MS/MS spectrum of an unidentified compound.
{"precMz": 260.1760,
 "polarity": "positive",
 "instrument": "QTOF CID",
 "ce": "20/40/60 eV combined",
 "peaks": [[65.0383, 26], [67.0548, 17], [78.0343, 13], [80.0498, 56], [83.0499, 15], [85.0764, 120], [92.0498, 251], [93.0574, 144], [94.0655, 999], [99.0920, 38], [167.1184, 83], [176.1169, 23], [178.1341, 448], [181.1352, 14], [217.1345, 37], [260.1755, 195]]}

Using [M+H]+, the arithmetic 260.1760 - 1.0073 gives 259.1687 Da for M.
Taking C15H21N3O from the 6 candidates at 10 ppm (+1.0 ppm error, RDBE 7).
What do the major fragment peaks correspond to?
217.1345 C13H17N2O+, loss of C2H5N
178.1341 C10H16N3+, loss of C5H6O
167.1184 C9H15N2O+, loss of C6H7N
99.0920 C5H11N2+, loss of C10H11NO
94.0655 C6H8N+, loss of C9H14N2O
93.0574 C6H7N+, loss of C9H15N2O
92.0498 C6H6N+, loss of C9H16N2O
85.0764 C4H9N2+, loss of C11H13NO
80.0498 C5H6N+, loss of C10H16N2O
Pieces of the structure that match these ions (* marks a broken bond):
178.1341 *N1CCN(Cc2cccnc2)CC1
167.1184 *N1CCN(C(=O)C2CCC2)CC1
99.0920 *CN1CCN(*)CC1
94.0655 *Cc1cccnc1
In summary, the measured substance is O=C(C1CCC1)N1CCN(Cc2cccnc2)CC1, of composition C15H21N3O.
